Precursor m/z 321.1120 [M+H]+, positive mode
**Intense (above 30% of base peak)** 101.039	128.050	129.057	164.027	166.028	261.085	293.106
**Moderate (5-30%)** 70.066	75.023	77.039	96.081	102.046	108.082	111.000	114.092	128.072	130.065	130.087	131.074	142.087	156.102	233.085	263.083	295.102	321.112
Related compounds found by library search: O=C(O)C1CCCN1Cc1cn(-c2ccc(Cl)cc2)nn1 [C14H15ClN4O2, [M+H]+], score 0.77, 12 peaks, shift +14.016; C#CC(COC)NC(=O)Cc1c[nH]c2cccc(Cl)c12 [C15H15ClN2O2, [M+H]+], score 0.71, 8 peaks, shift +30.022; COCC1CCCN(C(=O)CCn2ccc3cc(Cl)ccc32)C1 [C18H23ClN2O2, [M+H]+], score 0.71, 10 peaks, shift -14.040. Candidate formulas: C15H17ClN4O2 (+2.2 ppm), C12H21Cl2F3N2 (+4.2 ppm), C11H21N4O3PS (-7.7 ppm); 70 CHNOPSFCl formulas within 10 ppm. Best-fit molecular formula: C15H17ClN4O2. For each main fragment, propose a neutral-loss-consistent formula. 142.087 C7H12NO2+, 130.087 C6H12NO2+, 70.066 C4H8N+. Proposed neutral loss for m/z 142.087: C8H6ClN3. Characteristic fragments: 77.039 = phenyl; 70.066 = pyrrolinium (proline/pyrrolidine immonium). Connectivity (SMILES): COC(=O)C1CCCN1Cc1cn(-c2ccc(Cl)cc2)nn1. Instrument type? Bruker timsTOF Pro 2. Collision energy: stepped 20/40/60 eV. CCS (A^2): 177.4.
